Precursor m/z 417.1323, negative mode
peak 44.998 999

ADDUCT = [M+HCOO]-
CANDIDATE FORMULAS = C17H25O7P (+0.8 ppm), C12H18ClFN10O (+0.9 ppm), C14H22Cl2N8 (-0.9 ppm), C19H21ClN4O2 (-3.2 ppm), C15H30FO3PS2 (-4.6 ppm); 55 CHNOPSFCl formulas within 5 ppm
FORMULA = C19H21ClN4O2
SMILES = CNC(=O)C1CCN(C(=O)c2cc(C)nc(-c3ccc(Cl)cc3)n2)CC1
INSTRUMENT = Orbitrap ID-X
COLLISION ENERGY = NCE 15%
